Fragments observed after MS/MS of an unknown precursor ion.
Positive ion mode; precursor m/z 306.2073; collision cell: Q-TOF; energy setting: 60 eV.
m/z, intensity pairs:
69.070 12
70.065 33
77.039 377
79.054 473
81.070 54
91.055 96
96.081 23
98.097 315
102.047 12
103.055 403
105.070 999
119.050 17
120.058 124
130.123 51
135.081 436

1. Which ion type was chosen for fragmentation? [M+H]+
2. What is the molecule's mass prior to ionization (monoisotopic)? 305.1991
3. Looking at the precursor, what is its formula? C18H28NO3+
4. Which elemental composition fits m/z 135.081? C9H11O+
5. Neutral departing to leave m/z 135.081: C9H17NO2
6. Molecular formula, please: C18H27NO3
7. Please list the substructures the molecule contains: amide, methoxy, benzene ring, piperidine
8. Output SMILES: COCC1CCCCN1C(=O)CC(C)c1ccccc1OC
9. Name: 1-[2-(methoxymethyl)piperidin-1-yl]-3-(2-methoxyphenyl)butan-1-one
